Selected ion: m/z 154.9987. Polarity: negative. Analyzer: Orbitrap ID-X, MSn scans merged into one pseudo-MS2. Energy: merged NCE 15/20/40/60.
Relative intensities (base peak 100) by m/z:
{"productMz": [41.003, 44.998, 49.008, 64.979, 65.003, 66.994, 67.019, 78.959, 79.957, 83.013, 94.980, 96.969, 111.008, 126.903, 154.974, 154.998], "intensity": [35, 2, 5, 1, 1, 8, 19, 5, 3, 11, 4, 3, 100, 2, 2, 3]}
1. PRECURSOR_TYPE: [M-H]-
2. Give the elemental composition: C6H4O5
3. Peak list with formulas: 111.008 C5H3O3-, 83.013 C4H3O2-, 67.019 C4H3O-, 49.008 C4H-
4. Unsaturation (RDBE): 5
5. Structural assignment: O=C(O)c1ccc(C(=O)O)o1
6. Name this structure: 2,5-Furandicarboxylic acid
